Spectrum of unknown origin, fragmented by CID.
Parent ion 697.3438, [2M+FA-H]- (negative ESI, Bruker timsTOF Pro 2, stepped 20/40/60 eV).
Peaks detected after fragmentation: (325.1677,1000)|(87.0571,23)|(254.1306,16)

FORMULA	C18H22N4O2
SMILES	CCNC(=O)NCc1ccc(NC(=O)CCc2cccnc2)cc1
